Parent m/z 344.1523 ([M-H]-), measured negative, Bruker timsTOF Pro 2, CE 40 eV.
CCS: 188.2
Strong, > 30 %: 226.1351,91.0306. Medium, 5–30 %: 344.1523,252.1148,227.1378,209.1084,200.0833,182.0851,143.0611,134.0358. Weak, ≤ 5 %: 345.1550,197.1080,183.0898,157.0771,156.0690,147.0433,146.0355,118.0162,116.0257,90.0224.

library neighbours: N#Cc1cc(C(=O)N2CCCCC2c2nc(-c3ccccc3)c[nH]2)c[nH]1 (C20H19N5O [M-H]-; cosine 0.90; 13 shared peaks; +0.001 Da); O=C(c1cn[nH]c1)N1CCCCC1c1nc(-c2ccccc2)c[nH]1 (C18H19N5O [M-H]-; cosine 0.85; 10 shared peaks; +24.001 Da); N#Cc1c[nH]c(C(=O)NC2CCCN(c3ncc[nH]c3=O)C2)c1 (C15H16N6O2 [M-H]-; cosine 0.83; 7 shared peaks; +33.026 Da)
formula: C20H19N5O
groups: amide, nitrile, benzene ring, piperidine, imidazole
smiles: N#Cc1c[nH]c(C(=O)N2CCCCC2c2nc(-c3ccccc3)c[nH]2)c1
